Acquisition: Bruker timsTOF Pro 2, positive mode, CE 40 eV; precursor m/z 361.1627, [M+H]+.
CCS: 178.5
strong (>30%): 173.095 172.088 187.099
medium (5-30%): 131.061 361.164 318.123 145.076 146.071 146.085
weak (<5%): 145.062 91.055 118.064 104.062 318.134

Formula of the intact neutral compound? C19H19F3N4. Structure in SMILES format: CC(c1ccc(-n2cncn2)cc1)N(C)Cc1cccc(C(F)(F)F)c1.
